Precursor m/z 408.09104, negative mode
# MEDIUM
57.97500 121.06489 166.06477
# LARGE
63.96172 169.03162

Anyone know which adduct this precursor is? [M-H]-
Candidate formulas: C22H19NO5S (-0.2 ppm), C14H15N7O8 (+0.3 ppm), C11H19ClF3N5O6 (+1.8 ppm), C17H22F3NO3S2 (-2.5 ppm), C19H17F2NO7 (+2.5 ppm); 95 CHNOPSFCl formulas within 5 ppm
Which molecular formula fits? C22H19NO5S
Calculated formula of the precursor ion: C22H18NO5S-
Structure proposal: c1c(NS(=O)(=O)c2ccc(CC)cc2)c2ccccc2c2oc(C)c(C(=O)O)c12
Instrument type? Orbitrap ID-X
Which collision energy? 60% (normalized)
